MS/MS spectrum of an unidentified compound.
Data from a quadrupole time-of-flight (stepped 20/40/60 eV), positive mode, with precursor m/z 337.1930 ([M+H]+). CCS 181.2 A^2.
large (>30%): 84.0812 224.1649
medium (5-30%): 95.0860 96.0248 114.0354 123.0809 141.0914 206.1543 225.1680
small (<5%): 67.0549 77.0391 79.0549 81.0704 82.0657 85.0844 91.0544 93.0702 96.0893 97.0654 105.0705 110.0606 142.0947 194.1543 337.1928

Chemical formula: C18H25FN2O3. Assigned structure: O=C(CCC1CCOCC1)N1CCC(Oc2ncccc2F)CC1. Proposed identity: 1-{4-[(3-fluoropyridin-2-yl)oxy]piperidin-1-yl}-3-(oxan-4-yl)propan-1-one.
